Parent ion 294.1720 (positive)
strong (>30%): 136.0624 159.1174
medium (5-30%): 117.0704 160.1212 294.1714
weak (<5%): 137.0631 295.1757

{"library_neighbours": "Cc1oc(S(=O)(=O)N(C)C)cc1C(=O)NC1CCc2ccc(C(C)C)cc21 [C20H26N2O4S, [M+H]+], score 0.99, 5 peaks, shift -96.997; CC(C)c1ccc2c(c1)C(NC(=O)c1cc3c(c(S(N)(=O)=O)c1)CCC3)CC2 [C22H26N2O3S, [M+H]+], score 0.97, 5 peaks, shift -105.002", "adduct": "[M+H]+", "formula": "C17H19N5", "smiles": "CC1(C)CCc2ccccc2C1Nc1nccn2cnnc12", "instrument": "Bruker timsTOF Pro 2", "collision_energy": "20 eV", "ccs": "166.2"}
